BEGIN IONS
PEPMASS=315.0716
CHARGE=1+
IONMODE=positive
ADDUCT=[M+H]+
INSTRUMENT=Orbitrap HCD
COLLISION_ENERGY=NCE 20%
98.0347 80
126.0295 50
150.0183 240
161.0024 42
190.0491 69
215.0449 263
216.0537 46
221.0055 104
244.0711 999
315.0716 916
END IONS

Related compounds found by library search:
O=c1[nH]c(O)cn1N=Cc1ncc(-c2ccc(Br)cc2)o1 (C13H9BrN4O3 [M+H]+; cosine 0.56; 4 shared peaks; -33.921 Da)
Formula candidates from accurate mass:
C9H19ClN4O2S2 (+1.7 ppm), C14H10N4O5 (-2.5 ppm), C10H6F4N8 (-2.6 ppm), C7H15F4N2O5P (-3.7 ppm); 32 CHNOPSFCl formulas within 5 ppm
Write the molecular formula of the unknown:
C14H10N4O5
Compute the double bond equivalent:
12
What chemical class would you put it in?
Organoheterocyclic compounds > Azolidines > Imidazolidines
What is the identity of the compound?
dantrolene
Elucidated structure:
c1cc([N+](=O)[O-])ccc1-c1ccc(C=NN2CC(=O)NC2=O)o1
